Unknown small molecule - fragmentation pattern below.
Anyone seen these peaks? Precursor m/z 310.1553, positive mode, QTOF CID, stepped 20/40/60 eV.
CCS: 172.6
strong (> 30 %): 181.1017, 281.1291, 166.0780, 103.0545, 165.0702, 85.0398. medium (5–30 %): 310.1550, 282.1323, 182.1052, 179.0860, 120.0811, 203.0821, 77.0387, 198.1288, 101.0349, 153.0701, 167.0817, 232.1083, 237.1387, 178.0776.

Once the [M+H]+ adduct is accounted for, M = 310.1553 - 1.0073 = 309.1480 Da.
27 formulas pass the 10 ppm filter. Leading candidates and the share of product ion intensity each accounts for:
C9H21FN7O2P +0.6 ppm, 76%
C18H19N3O2 +1.0 ppm, 96%
C8H17F2N9O2 +2.3 ppm, 77%
C10H23N5O4S +3.1 ppm, 79%
C11H16FN9O +5.9 ppm, 69%
best_formula=C18H19N3O2 ppm_error=+1.0 rdbe=11
Major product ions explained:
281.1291 C17H17N2O2+, loss of CH3N
203.0821 C11H11N2O2+, loss of C7H9N
181.1017 C14H13+, loss of C4H7N3O2
179.0860 C14H11+, loss of C4H9N3O2
166.0780 C13H10+, loss of C5H10N3O2
165.0702 C13H9+, loss of C5H11N3O2
120.0811 C8H10N+, loss of C10H10N2O2
103.0545 C8H7+, loss of C10H13N3O2
85.0398 C3H5N2O+, loss of C15H15NO
Suggested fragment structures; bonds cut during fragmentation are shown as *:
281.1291 *C(=O)NC(*)C(=O)NCC(c1ccccc1)c1ccccc1
181.1017 *CC(c1ccccc1)c1ccccc1
179.0860 *CC(c1ccccc1)c1ccccc1
166.0780 *C(c1ccccc1)c1ccccc1
It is N-(2,2-diphenylethyl)-2-oxoimidazolidine-4-carboxamide, C18H19N3O2; SMILES string c1cccc(C(CNC(=O)C2CNC(=O)N2)c2ccccc2)c1.
